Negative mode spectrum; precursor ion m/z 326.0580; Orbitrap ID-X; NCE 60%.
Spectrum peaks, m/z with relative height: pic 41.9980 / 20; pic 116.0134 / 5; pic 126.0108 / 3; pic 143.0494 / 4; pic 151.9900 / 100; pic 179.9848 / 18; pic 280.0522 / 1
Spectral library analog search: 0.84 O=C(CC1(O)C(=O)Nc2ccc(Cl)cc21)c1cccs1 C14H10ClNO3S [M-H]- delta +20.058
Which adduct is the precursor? [M-H]-
Formula: C18H14ClNO3
Which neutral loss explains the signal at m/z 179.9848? C10H10O
Anything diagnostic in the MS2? 41.9980 = cyanate
IHD? 12
What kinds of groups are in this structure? lactam, ketone, alcohol, benzene ring, aryl chloride
Resolved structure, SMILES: c12cc(Cl)ccc1NC(=O)C2(O)C1CCc2ccccc2C1=O
